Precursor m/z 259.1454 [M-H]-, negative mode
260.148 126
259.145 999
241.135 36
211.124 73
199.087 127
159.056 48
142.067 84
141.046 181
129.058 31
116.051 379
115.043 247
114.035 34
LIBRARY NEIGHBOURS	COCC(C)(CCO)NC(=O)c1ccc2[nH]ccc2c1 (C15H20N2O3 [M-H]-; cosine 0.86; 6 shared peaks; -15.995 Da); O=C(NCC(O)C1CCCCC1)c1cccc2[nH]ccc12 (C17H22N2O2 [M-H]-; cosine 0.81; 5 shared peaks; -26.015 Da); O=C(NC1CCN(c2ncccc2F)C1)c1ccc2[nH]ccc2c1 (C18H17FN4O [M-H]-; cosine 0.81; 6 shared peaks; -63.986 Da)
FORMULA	C15H20N2O2
SMILES	CC(C)C(C)(CO)NC(=O)c1ccc2[nH]ccc2c1
INSTRUMENT	Bruker timsTOF Pro 2
COLLISION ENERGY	20/40/60 eV combined
CCS	167.6
